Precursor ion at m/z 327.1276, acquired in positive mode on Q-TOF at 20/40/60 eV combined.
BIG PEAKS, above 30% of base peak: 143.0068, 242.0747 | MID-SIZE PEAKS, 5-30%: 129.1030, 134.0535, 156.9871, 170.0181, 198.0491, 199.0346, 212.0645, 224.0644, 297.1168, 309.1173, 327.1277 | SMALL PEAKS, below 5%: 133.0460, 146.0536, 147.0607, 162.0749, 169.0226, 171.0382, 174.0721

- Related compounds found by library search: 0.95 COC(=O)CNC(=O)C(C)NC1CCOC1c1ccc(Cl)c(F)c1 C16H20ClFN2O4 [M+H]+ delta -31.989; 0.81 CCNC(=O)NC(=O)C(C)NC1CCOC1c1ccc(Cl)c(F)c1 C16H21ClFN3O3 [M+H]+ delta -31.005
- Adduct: [M+H]+
- Give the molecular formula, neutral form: C16H20ClFN2O2
- Structure, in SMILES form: C=CCNC(=O)C(C)NC1CCOC1c1ccc(Cl)c(F)c1
- Known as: 2-{[2-(4-chloro-3-fluorophenyl)oxolan-3-yl]amino}-N-(prop-2-en-1-yl)propanamide
